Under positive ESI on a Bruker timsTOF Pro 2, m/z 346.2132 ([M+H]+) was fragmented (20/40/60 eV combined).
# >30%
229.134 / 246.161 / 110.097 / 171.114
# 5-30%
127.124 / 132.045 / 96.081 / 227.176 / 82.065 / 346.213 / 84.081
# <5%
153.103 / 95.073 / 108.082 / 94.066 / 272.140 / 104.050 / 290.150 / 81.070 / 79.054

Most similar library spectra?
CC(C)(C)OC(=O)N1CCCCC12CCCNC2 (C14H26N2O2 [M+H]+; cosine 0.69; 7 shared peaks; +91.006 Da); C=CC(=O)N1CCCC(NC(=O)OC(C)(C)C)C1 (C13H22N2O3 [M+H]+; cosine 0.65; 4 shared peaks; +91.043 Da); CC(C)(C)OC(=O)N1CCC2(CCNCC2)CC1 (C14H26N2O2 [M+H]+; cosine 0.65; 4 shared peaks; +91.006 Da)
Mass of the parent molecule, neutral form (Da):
345.2052
Which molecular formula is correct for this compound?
C19H27N3O3
Precursor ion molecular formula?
C19H28N3O3+
Formula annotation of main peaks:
246.161 C14H20N3O+, 229.134 C14H17N2O+, 171.114 C8H15N2O2+, 127.124 C7H15N2+, 110.097 C7H12N+
Candidate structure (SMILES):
CC(C)(C)OC(=O)NCC1CCN(Cc2nc3ccccc3o2)CC1
